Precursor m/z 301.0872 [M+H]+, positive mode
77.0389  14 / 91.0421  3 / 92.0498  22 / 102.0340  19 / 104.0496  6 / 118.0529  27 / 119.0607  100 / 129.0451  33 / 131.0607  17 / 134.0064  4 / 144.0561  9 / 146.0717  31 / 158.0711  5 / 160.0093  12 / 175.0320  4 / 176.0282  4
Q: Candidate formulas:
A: C13H12N6OS (+2.0 ppm), C7H14F2N6O3S (-5.6 ppm), C17H16O3S (-7.0 ppm), C15H21ClS2 (+8.7 ppm), C7H17ClN6O3S (+9.3 ppm); 55 CHNOPSFCl formulas within 10 ppm
Q: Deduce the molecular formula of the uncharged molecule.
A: C13H12N6OS
Q: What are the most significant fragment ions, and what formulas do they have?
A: 77.0389 C6H5+
Q: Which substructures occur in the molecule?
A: thioether; benzene ring; imidazole
Q: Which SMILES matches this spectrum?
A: Cc1noc(CSc2nnc3n(C)c4ccccc4n23)n1
Q: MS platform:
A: Bruker timsTOF Pro 2
Q: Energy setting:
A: 60 eV
Q: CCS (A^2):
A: 164.6
